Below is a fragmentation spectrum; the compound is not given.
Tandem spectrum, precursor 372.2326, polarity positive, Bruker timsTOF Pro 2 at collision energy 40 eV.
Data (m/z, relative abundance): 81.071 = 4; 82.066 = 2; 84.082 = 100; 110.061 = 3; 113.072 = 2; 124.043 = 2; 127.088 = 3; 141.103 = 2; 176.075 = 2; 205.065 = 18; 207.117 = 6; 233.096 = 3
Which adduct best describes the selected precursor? [M+H]+
Which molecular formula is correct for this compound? C18H33N3O3S
Proposed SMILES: CCS(=O)(=O)N(C)C1CCN(C(=O)NCC2(C3CCC3)CCC2)CC1
